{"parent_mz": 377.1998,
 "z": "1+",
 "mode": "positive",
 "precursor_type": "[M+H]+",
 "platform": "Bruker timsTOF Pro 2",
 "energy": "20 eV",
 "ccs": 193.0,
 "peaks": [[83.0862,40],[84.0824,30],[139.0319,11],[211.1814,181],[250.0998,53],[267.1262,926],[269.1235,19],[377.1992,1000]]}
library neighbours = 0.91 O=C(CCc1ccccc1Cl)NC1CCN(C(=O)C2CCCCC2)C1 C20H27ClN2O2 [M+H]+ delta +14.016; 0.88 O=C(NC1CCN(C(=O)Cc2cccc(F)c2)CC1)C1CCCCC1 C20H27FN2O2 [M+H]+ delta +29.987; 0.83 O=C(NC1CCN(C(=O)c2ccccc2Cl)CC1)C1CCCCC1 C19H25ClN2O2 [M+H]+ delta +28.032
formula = C21H29ClN2O2
fragments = 267.1262 C14H20ClN2O+, 250.0998 C14H17ClNO+, 211.1814 C12H23N2O+, 83.0862 C6H11+
diagnostic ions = 84.0824 = tetrahydropyridinium (piperidine type)
smiles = O=C(NC1CCN(C(=O)CCc2ccccc2Cl)CC1)C1CCCCC1
